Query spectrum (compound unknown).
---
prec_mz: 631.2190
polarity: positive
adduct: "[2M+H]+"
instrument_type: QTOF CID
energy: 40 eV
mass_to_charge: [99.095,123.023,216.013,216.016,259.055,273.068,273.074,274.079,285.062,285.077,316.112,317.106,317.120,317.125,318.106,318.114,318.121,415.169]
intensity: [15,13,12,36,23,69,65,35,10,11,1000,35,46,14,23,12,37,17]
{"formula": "C13H18FN3O3S", "smiles": "CNS(=O)(=O)c1ccc(F)c(C(=O)N2CCN(C)CC2)c1"}
